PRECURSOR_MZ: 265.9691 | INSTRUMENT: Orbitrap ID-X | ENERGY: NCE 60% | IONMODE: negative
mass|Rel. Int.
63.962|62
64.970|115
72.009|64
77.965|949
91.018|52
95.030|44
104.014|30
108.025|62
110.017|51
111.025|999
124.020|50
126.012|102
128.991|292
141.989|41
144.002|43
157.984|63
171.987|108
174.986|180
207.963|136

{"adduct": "[M-H]-", "candidate_formulas": "C12HF4NS (-0.8 ppm), C7H7FNO5PS (-1.1 ppm), C8H7ClFNO4S (-1.7 ppm); 15 CHNOPSFCl formulas within 5 ppm", "formula": "C8H7ClFNO4S", "rdbe": "5", "smiles": "O=C(O)CNS(=O)(=O)c1ccc(F)cc1Cl"}
